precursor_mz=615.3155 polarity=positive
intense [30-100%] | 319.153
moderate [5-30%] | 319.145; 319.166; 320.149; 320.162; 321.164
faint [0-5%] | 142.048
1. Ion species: [2M+Na]+
2. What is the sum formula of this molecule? C17H20N4O
3. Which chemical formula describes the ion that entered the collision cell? C34H40N8NaO2+
4. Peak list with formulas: 319.153 C17H20N4NaO+
5. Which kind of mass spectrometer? Bruker timsTOF Pro 2
6. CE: 40 eV
7. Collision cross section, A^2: 258.4
